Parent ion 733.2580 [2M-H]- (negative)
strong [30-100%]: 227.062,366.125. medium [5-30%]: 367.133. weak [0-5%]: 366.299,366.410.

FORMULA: C20H18FN3O3
GROUPS: amide; lactam; benzene ring; aryl fluoride
SMILES: O=C1CCCCC(C(=O)Nc2ccc3nc(-c4ccc(F)cc4)oc3c2)N1
INSTRUMENT: Bruker timsTOF Pro 2
COLLISION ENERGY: 60 eV
CCS: 276.9
